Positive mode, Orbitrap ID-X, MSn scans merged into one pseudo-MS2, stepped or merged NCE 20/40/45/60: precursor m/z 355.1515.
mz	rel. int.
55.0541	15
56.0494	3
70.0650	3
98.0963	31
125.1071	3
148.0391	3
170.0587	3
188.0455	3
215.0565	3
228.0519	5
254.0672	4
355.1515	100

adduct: [M+H]+
neutral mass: 354.1440
formula: C17H18N6O3
fragments: 254.0672 C12H8N5O2+; 228.0519 C10H6N5O2+; 98.0963 C6H12N+; 70.0650 C4H8N+; 56.0494 C3H6N+; 55.0541 C4H7+
smiles: CC1CCCN(c2nc3nonc3nc2Nc2ccc3c(c2)OCO3)C1
